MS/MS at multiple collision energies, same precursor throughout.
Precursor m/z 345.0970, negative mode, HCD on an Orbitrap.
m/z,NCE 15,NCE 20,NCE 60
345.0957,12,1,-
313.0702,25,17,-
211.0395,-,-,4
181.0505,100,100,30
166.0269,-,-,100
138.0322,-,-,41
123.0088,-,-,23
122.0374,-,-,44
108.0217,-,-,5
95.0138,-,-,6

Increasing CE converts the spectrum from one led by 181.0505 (C9H9O4-) to one led by 166.0269 (C8H6O4-).
Adduct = [M-H]-
Fragments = 313.0702 C17H13O6-, 181.0505 C9H9O4-, 166.0269 C8H6O4-, 138.0322 C7H6O3-, 122.0374 C7H6O2-
Formula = C18H18O7
Class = Benzene and substituted derivatives / Benzophenones
Smiles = Oc1cc(C)cc(OC)c1C(=O)c1c(OC)cc(O)cc1C(=O)OC
Name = Monomethylsulochrin
